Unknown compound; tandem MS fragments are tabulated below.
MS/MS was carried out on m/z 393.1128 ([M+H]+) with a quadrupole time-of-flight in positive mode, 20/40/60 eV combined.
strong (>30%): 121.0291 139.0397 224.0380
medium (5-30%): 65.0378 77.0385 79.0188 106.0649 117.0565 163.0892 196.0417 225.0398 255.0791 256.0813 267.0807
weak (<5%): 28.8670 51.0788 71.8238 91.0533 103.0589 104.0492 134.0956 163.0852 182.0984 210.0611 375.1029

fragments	267.0807 C12H15N2O3S+; 255.0791 C11H15N2O3S+; 224.0380 C10H10NO3S+; 139.0397 C7H7O3+; 121.0291 C7H5O2+
formula	C18H20N2O6S
groups	carboxylic acid; amide; aniline nitrogen; sulfonamide; benzene ring; furan
smiles	Cc1oc(CN(C)C(=O)c2cccc(N3CCCS3(=O)=O)c2)cc1C(=O)O
